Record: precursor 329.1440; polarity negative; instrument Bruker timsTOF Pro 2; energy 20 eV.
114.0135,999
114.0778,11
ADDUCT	[M-H]-
FORMULA	C17H22N4OS
FRAGMENTS	114.0135 C3H4N3S-
GROUPS	amide; thioether; benzene ring
SMILES	c1(C)nnc(SCCC(=O)NC2c3cc(C)ccc3CC2C)[nH]1
